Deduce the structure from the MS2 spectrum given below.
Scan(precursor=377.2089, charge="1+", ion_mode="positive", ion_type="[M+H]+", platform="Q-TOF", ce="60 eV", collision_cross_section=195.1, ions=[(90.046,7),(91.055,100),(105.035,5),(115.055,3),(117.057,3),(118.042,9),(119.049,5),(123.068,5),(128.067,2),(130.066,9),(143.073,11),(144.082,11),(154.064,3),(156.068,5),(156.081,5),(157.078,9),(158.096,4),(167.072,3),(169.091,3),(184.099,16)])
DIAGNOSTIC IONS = 105.035 = benzoyl; 91.055 = benzyl/tropylium
FORMULA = C21H24N6O
GROUPS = amide, benzene ring, pyrazole
SMILES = CC1CC(n2nnc3c2CN(C(=O)c2ccc(Cn4cccn4)cc2)CC3)C1
